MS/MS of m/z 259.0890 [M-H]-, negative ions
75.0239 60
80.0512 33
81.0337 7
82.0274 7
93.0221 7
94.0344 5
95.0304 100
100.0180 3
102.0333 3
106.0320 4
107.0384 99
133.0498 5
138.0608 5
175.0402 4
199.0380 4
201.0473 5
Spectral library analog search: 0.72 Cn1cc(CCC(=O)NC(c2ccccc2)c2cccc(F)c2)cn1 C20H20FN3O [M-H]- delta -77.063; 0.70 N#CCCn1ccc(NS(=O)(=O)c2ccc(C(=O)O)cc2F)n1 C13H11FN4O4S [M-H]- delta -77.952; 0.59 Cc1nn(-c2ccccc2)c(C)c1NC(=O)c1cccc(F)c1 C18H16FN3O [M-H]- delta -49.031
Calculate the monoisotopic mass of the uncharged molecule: 260.0961
Proposed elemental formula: C14H13FN2O2
Ion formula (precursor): C14H12FN2O2-
Give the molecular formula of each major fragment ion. 95.0304 C6H4F-, 93.0221 C5H3NO-, 75.0239 C6H3-
Calc. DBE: 9
SMILES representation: c1cc(F)cc(CNC(=O)c2ccc(=O)n(C)c2)c1
Instrument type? Bruker timsTOF Pro 2
Which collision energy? 60 eV
CCS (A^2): 162.8
